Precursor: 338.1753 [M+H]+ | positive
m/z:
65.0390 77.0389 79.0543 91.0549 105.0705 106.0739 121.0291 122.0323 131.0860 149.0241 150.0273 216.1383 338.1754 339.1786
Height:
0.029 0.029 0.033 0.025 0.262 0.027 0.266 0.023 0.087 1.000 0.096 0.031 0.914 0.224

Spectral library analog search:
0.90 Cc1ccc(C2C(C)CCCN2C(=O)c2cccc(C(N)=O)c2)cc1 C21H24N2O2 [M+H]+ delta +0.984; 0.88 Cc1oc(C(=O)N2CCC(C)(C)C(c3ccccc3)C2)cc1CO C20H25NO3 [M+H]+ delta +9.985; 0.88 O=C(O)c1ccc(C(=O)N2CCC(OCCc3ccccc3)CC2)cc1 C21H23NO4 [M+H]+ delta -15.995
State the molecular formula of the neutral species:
C21H23NO3
Notable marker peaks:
91.0549 = benzyl/tropylium, 77.0389 = phenyl
Structure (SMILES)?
Cc1ccc(CC2CCCN(C(=O)c3ccc4c(c3)OCO4)C2)cc1
Name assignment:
1-(1,3-dioxaindane-5-carbonyl)-3-[(4-methylphenyl)methyl]piperidine
MS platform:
Bruker timsTOF Pro 2
CE:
20/40/60 eV combined
Collision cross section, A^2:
174.6
